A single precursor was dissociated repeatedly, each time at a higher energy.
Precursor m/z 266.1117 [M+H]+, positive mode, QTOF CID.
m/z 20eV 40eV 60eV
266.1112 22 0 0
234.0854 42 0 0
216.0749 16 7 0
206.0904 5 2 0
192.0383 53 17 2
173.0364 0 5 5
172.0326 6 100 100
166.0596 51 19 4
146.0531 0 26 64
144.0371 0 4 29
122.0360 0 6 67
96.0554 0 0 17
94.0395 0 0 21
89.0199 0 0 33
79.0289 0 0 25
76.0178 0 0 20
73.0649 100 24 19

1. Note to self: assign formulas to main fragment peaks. 234.0854 C9H11F3N3O+; 216.0749 C9H9F3N3+; 192.0383 C6H5F3N3O+; 166.0596 C5H7F3N3+; 144.0371 C5H4F2N3+; 96.0554 C4H6N3+; 94.0395 C4H4N3+; 79.0289 C4H3N2+
2. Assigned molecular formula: C10H14F3N3O2
3. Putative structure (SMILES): CCC(OC)C(=O)Nc1[nH]nc(C(F)(F)F)c1C
